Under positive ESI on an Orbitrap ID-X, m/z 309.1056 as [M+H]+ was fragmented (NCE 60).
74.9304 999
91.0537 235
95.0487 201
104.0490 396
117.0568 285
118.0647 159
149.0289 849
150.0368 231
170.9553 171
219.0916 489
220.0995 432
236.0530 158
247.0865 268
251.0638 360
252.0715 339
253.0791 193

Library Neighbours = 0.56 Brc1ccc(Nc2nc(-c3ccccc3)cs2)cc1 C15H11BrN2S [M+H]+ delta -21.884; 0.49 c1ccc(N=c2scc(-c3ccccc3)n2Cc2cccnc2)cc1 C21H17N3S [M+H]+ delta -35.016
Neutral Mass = 308.0983
Candidate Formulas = C18H16N2OS (0.0 ppm), C10H18ClFN6S (-1.0 ppm), C13H19F2O4P (-1.9 ppm); 25 CHNOPSFCl formulas within 5 ppm
Formula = C18H16N2OS
Groups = aldehyde; thioether; benzene ring; pyrazole
Smiles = CCSc1ccc(-c2nn(-c3ccccc3)cc2C=O)cc1
